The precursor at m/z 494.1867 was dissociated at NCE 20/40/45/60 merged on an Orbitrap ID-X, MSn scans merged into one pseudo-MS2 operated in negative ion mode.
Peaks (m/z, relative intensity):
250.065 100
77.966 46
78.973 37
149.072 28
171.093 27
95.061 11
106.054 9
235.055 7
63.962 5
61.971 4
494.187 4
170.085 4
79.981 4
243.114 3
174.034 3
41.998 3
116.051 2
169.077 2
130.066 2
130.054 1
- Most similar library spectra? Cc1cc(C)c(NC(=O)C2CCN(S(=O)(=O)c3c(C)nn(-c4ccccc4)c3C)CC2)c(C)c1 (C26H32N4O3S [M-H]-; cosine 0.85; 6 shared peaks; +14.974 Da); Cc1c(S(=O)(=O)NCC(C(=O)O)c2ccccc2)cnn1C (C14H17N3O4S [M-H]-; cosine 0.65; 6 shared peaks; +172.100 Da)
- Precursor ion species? [M-H]-
- Neutral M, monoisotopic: 495.1940
- Possible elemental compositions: C25H29N5O4S (-0.1 ppm), C25H26F5N3O2 (-1.1 ppm), C20H33NO13 (-2.5 ppm), C27H30ClN3O4 (+3.0 ppm), C17H36ClF2N5O3S2 (+4.8 ppm); 141 CHNOPSFCl formulas within 5 ppm
- Anyone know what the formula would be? C25H29N5O4S
- Which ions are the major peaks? 250.065 C11H12N3O2S-, 78.973 HNO2S-, 77.966 NO2S-
- Compute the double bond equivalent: 14
- Annotated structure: CC(=O)Nc1ccc(NC(=O)C2CCN(S(=O)(=O)c3c(C)nn(-c4ccccc4)c3C)CC2)cc1
- Best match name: 1-[(3,5-DIMETHYL-1-PHENYL-1H-PYRAZOL-4-YL)SULFONYL]-N-(4-ACETAMIDOPHENYL)PIPERIDINE-4-CARBOXAMIDE
